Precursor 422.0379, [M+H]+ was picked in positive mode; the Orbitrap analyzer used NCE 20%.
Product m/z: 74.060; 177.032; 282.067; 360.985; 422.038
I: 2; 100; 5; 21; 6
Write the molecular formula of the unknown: C17H16BrF4NO2
Identified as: USP25/28 inhibitor AZ1
Enter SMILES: OCCNCc1cc(Br)ccc1OCc1ccc(F)c(C(F)(F)F)c1
